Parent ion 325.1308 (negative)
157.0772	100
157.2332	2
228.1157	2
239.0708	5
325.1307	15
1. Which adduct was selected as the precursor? [M-H]-
2. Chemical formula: C17H18N4O3
3. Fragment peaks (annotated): 157.0772 C10H9N2-
4. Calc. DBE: 11
5. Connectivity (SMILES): c12cc(C(=O)N(CC)C3CC(=O)NC3=O)ccc1nc(C)c(C)n2
6. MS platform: Bruker timsTOF Pro 2
7. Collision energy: 40 eV
8. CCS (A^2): 252.8
